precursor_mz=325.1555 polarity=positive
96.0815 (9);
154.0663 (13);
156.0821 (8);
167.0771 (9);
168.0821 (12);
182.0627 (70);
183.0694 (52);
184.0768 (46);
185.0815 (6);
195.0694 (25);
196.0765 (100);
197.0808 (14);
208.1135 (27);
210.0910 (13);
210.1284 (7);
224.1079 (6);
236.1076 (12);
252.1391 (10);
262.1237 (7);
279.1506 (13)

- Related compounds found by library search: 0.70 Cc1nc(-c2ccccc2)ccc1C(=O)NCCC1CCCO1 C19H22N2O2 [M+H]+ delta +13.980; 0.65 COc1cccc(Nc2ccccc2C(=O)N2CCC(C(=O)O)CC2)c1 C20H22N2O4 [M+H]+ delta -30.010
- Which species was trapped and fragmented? [M+H]+
- Best-fit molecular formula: C19H20N2O3
- Output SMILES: O=C(O)c1ccc(C(=O)N2CCCC2CCc2ccccc2)cn1
- What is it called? 5-[2-(2-phenylethyl)pyrrolidine-1-carbonyl]pyridine-2-carboxylic acid
- Instrument: Bruker timsTOF Pro 2
- Which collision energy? 40 eV
- Collision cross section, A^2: 173.4
